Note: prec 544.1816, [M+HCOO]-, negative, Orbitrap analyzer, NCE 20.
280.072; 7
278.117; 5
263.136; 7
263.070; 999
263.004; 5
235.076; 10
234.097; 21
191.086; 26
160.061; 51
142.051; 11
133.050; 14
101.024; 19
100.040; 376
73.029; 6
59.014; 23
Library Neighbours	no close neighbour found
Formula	C26H29NO9
Diagnostic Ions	59.014 = acetate or sugar cross-ring ion
Groups	lactone, amide, alcohol, methoxy, glycoside, benzene ring
Smiles	COCC1OC(OC2OC(=O)C(C(O)c3ccccc3)=C2c2ccccc2)C(NC(C)=O)C(O)C1O
